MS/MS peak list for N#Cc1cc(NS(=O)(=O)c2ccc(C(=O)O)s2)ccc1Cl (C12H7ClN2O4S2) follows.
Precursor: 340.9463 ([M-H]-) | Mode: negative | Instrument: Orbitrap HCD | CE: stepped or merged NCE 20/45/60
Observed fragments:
| 56.980 | 4 |,
| 70.996 | 3 |,
| 82.996 | 6 | [C4H3S-],
| 95.991 | 3 |,
| 96.999 | 14 |,
| 98.990 | 5 | [C4H3OS-],
| 126.985 | 3 | [C5H3O2S-],
| 135.995 | 7 | [C7H3ClN-],
| 148.991 | 2 | [C7H2ClN2-],
| 149.998 | 10 | [C7H3ClN2-],
| 151.006 | 14 | [C7H4ClN2-],
| 170.006 | 3 |,
| 175.006 | 2 |,
| 197.017 | 3 |,
| 199.006 | 3 |,
| 201.022 | 3 |,
| 205.983 | 10 |,
| 232.994 | 24 |,
| 296.956 | 11 | [C11H6ClN2O2S2-],
| 340.946 | 100 | [C12H6ClN2O4S2-]
